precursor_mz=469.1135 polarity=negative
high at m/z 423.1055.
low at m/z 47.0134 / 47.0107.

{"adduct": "[M+HCOO]-", "neutral_mass": "424.1147", "candidate_formulas": "C22H15F3N4O2 (+1.4 ppm), C24H21FO4S (+2.0 ppm), C16H20N6O6S (-2.8 ppm), C16H26ClFN4O2S2 (-4.0 ppm), C27H20O3S (+4.7 ppm); 122 CHNOPSFCl formulas within 5 ppm", "formula": "C22H15F3N4O2", "precursor_ion": "C23H16F3N4O4-", "groups": "amide, benzene ring, pyrimidine, trifluoromethyl", "smiles": "Nc1nccc(Oc2ccc3c(C(=O)Nc4cccc(C(F)(F)F)c4)cccc3c2)n1", "instrument": "Orbitrap ID-X", "collision_energy": "NCE 20"}
